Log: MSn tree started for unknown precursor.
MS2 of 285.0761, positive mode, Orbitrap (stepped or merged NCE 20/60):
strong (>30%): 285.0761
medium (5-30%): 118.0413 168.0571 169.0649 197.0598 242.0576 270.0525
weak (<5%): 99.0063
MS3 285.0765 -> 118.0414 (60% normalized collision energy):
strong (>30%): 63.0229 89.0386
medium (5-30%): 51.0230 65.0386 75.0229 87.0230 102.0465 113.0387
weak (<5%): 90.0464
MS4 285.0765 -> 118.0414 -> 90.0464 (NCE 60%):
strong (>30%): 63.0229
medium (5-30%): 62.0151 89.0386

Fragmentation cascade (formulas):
C16H13O5+ -(C8H7O4)-> C8H6O+ -(CO)-> C7H6+
Question: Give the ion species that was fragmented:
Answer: [M+H]+
Question: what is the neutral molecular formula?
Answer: C16H12O5
Question: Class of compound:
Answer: Phenylpropanoids and polyketides > Isoflavonoids > Isoflav-2-enes
Question: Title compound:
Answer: Glycitein
Question: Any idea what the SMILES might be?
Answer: COc1cc2c(=O)c(-c3ccc(O)cc3)coc2cc1O
